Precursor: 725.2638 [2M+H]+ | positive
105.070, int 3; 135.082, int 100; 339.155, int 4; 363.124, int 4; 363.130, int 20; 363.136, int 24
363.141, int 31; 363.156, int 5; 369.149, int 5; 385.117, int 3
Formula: C18H22N2O4S
Smiles: COc1ccc(C)cc1CN(C)C(=O)c1ccccc1NS(C)(=O)=O
Name: 2-methanesulfonamido-N-[(2-methoxy-5-methylphenyl)methyl]-N-methylbenzamide
Instrument: Bruker timsTOF Pro 2
Collision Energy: stepped 20/40/60 eV
Ccs: 256.2
